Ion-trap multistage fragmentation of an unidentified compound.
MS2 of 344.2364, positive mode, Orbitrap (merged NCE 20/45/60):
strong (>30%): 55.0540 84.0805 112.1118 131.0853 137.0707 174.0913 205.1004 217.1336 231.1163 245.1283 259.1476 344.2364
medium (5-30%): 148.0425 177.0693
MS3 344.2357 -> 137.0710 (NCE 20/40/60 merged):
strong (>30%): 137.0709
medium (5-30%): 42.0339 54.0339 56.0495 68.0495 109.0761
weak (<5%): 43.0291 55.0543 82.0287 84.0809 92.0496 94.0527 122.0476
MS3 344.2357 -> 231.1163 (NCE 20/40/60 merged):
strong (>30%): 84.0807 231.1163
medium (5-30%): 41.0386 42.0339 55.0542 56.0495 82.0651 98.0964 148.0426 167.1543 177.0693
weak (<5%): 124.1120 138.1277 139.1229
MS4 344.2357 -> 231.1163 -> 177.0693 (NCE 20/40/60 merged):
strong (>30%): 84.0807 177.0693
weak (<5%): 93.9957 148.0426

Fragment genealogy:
C17H34N3O2S+ -(C7H15N)-> C10H19N2O2S+ -(C4H6)-> C6H13N2O2S+
Adduct: [M+H]+
Formula: C17H33N3O2S
Smiles: CC1CC(C)CN(S(=O)(=O)N2CCC(N3CCCCC3)CC2)C1
